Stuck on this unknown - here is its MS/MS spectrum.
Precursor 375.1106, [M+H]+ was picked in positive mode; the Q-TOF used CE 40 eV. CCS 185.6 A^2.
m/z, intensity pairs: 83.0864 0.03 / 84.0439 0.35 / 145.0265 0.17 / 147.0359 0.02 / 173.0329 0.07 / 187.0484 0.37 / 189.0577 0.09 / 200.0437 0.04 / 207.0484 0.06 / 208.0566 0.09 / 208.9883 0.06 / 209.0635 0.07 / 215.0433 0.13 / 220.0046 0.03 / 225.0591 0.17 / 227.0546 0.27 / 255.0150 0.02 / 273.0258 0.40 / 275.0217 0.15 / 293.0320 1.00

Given [M+H]+, one obtains M = 375.1106 - 1.0073 = 374.1033 Da.
Elemental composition C15H17F3N4O2S (+2.4 ppm, RDBE 8), picked from 141 formulas within 10 ppm.
Candidate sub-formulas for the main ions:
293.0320 C9H8F3N4O2S+, loss of C6H10
275.0217 C9H6F3N4OS+, loss of C6H12O
273.0258 C9H7F2N4O2S+, loss of C6H11F
208.9883 C7H4F3O2S+, loss of C8H14N4
145.0265 C7H4F3+, loss of C8H14N4O2S
83.0864 C6H11+, loss of C9H7F3N4O2S
Substructure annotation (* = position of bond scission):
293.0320 *n1cnc(NS(=O)(=O)c2cccc(C(F)(F)F)c2)n1
208.9883 *S(=O)(=O)c1cccc(C(F)(F)F)c1
145.0265 *c1cccc(C(F)(F)F)c1
83.0864 *C1CCCCC1
Spectrum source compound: O=S(=O)(Nc1ncn(C2CCCCC2)n1)c1cccc(C(F)(F)F)c1, C15H17F3N4O2S.
